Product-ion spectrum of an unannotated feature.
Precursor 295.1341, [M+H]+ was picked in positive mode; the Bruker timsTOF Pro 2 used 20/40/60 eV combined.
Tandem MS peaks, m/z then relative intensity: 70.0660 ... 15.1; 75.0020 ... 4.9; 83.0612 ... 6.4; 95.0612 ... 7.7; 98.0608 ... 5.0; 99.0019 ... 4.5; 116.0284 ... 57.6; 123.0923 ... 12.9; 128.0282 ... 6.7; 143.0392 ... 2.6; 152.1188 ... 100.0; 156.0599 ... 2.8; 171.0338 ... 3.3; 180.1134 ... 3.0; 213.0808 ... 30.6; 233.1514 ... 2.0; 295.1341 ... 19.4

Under [M+H]+, neutral M equals 295.1341 - 1.0073 = 294.1268 Da.
Accurate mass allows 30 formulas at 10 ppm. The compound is C12H18N6OS (+1.8 ppm, 7 rings plus double bonds).
Major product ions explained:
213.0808 C8H13N4OS+, loss of C4H6N2
152.1188 C8H14N3+, loss of C4H5N3OS
128.0282 C4H6N3S+, loss of C8H13N3O
123.0923 C7H11N2+, loss of C5H8N4OS
116.0284 C3H6N3S+, loss of C9H13N3O
98.0608 C5H8NO+, loss of C7H11N5S
95.0612 C5H7N2+, loss of C7H12N4OS
83.0612 C4H7N2+, loss of C8H12N4OS
70.0660 C4H8N+, loss of C8H11N5OS
Formula C12H18N6OS - structure Cc1cnn(CC(C)NCC(=O)Nc2nnc(C)s2)c1.
